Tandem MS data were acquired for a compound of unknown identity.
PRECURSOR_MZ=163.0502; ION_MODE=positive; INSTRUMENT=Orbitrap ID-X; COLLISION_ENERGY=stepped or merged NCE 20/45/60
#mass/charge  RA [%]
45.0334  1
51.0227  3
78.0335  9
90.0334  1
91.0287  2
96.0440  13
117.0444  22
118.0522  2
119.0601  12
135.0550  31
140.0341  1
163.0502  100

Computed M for [M+H]+: 163.0502 - 1.0073 = 162.0429
Within 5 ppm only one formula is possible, C8H6N2O2, with an error of 0.0 ppm and RDBE 7.
My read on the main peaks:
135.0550 C7H7N2O+, loss of carbon monoxide (CO)
119.0601 C7H7N2+, loss of carbon dioxide (CO2)
117.0444 C7H5N2+, loss of formic acid (or H2O + CO) (CH2O2)
Pretty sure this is O=C(O)c1ccc2nccn2c1 - formula checks out as C8H6N2O2.
Similar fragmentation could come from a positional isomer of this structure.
